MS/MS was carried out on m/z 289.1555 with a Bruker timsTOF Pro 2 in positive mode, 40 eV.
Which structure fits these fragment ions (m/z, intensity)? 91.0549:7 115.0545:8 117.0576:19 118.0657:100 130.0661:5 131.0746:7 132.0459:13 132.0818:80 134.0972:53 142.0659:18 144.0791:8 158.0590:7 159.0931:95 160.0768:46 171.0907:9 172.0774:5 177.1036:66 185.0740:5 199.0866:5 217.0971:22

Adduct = [M+H]+
Formula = C16H20N2O3
Smiles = c1cccc2c1C(=O)NC(C)CN2C(=O)COCC1CC1
